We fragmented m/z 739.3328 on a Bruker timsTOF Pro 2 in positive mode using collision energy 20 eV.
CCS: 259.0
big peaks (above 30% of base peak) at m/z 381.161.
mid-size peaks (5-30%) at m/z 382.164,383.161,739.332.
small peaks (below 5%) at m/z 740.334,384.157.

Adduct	[2M+Na]+
Formula	C20H26N2O2S
